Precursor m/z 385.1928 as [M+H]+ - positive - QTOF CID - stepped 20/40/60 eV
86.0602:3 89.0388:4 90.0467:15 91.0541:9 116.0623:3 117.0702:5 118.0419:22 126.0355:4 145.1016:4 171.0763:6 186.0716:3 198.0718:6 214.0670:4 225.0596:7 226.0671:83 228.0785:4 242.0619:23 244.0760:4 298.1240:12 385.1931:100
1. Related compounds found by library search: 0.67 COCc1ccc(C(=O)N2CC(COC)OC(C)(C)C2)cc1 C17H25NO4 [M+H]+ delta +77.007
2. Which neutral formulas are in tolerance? C19H26F2N2O4 (-1.4 ppm), C16H33ClN2O4S (+1.5 ppm), C22H25FN2O3 (+1.6 ppm), C16H30ClFN2O5 (+7.3 ppm); 79 CHNOPSFCl formulas within 10 ppm
3. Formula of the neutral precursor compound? C22H25FN2O3
4. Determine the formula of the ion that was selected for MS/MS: C22H26FN2O3+
5. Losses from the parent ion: C4H9NO (morpholine) to 298.1240
6. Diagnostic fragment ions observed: 91.0541 = benzyl/tropylium
7. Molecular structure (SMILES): O=C(Nc1cc(F)ccc1OCC1CC1)c1ccc(CN2CCOCC2)cc1
